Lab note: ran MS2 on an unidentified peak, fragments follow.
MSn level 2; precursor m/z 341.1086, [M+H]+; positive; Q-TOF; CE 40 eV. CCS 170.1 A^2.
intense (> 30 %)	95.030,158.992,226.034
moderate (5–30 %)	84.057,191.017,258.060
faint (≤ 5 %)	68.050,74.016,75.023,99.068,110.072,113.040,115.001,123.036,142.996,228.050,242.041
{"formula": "C14H17FN4O3S", "smiles": "C1(c2nncn2C)CC(OC)CN1S(=O)(=O)c1cccc(F)c1"}
